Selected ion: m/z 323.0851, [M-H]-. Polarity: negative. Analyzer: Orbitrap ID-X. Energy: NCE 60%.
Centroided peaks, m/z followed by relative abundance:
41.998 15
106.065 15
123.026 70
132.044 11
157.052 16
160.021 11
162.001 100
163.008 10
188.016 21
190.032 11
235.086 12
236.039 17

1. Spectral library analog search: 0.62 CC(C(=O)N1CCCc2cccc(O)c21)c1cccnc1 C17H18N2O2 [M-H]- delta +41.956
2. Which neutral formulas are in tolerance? C12H18ClF5O2 (+2.6 ppm), C18H16N2O2S (-2.7 ppm), C13H19F2O5P (-4.4 ppm); 40 CHNOPSFCl formulas within 5 ppm
3. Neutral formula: C18H16N2O2S
4. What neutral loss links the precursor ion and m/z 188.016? C8H9NO
5. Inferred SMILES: Cc1ccc(N2C(=O)CCSC23C(=O)Nc2ccccc23)cc1
